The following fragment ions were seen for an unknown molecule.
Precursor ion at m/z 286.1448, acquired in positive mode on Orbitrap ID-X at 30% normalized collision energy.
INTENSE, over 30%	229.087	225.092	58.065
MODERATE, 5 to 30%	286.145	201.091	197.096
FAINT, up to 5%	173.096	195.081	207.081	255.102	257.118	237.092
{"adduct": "[M+H]+", "formula": "C17H19NO3", "smiles": "COc1ccc2c3c1OC1CC(=O)C=CC31CCN(C)C2", "name": "Galanthaminone", "main_family": "Amaryllidaceae"}
